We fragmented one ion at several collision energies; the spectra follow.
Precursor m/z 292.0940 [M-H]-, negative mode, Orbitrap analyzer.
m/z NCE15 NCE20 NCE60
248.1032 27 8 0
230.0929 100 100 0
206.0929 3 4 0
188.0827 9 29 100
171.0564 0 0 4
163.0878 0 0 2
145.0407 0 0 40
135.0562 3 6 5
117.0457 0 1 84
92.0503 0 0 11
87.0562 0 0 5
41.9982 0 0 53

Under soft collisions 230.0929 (C12H12N3O2-) leads; under hard collisions 188.0827 (C10H10N3O-) leads.
Key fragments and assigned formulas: 248.1032 C12H14N3O3-; 230.0929 C12H12N3O2-; 188.0827 C10H10N3O-; 145.0407 C8H5N2O-; 117.0457 C7H5N2-; 92.0503 C6H6N-; 41.9982 CNO-
Write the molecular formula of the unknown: C13H15N3O5
What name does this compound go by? 3-[[1-(2-carbamoylanilino)-1-oxopropan-2-yl]amino]-3-oxopropanoic acid
Canonical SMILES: C(N)(=O)c1ccccc1NC(=O)C(C)NC(=O)CC(=O)O
